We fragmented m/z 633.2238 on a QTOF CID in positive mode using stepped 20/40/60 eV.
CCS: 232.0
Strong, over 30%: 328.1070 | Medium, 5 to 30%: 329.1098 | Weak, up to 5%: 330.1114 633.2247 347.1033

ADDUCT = [2M+Na]+
NEUTRAL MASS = 305.1176
FORMULA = C15H16FN3O3
